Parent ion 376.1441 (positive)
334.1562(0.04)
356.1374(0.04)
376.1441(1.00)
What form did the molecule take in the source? [M+Na]+. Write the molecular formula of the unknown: C17H21F2N3O3. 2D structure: O=C(NC1CC1)C1CCCN(C(=O)c2cccc(OCC(F)F)n2)C1. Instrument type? Orbitrap ID-X. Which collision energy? NCE 20.
